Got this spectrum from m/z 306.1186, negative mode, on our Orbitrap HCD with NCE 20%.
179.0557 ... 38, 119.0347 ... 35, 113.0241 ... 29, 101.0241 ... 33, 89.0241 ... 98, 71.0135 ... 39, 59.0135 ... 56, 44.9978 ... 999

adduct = [M+HCOO]-
formula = C11H19NO6
fragments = 179.0557 C6H11O6-, 89.0241 C3H5O3-, 71.0135 C3H3O2-, 59.0135 C2H3O2-, 44.9978 CHO2-
diagnostic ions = 113.0241 = hexuronic-acid or hexose ring fragment; 59.0135 = acetate or sugar cross-ring ion
smiles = CC(C#N)C(C)OC1OC(CO)C(O)C(O)C1O
